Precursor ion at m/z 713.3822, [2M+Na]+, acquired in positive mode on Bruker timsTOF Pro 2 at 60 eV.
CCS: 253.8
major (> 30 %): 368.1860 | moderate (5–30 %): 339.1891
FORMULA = C18H24FN5O
FRAGMENTS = 368.1860 C18H24FN5NaO+
